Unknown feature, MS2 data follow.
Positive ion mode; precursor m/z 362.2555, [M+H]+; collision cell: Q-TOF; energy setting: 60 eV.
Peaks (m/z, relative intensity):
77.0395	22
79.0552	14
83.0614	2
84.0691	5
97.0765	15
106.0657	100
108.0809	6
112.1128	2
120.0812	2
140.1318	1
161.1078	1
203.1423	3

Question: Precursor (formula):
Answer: C19H32N5O2+
Question: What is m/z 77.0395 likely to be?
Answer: C6H5+
Question: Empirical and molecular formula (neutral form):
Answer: C19H31N5O2
Question: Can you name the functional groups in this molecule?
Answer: amide; imide; tertiary amine; urea; pyridine; piperazine
Question: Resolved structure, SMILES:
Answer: C(C(=O)NC(=O)NC)N1CCN(Cc2ccc(C)nc2)CC1C(C)CC
Question: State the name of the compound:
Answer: 1-{2-[2-(butan-2-yl)-4-[(6-methylpyridin-3-yl)methyl]piperazin-1-yl]acetyl}-3-methylurea
